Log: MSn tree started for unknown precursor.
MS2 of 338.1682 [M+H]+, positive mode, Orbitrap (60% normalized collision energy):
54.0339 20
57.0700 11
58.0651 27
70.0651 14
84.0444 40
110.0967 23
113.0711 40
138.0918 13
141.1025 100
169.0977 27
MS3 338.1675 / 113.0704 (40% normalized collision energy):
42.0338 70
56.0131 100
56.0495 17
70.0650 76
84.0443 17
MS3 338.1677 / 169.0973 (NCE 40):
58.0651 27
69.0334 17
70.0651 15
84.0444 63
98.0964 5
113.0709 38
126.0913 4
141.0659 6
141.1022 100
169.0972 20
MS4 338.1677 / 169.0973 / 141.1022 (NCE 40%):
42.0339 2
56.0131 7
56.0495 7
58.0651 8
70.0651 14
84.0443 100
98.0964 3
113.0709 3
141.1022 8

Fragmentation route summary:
C17H22F2N3O2+, minus C12H13F2NO gives C5H9N2O+
C17H22F2N3O2+, minus C9H9F2N gives C8H13N2O2+, minus CO gives C7H13N2O+
1. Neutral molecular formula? C17H21F2N3O2
2. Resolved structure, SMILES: CC1(C)NC(=O)N(CCCN2CCCc3cc(F)cc(F)c32)C1=O
